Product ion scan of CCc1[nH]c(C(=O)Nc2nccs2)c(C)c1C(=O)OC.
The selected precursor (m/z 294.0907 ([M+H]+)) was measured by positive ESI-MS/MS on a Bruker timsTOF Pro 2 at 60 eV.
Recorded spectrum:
(74.0068,49), (77.0394,441), (79.0187,109), (79.0549,266), (91.0422,68) (C6H5N+), (93.0578,101) (C6H7N+), (94.0656,71) (C6H8N+), (101.0173,1000) (C3H5N2S+), (106.0659,378) (C7H8N+), (122.0600,47) (C7H8NO+), (134.0608,190) (C8H8NO+), (136.0402,60) (C7H6NO2+), (151.0633,78) (C8H9NO2+), (162.0558,158) (C9H8NO2+), (164.0713,47) (C9H10NO2+), (194.0825,124) (C10H12NO3+)
CCS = 168.2
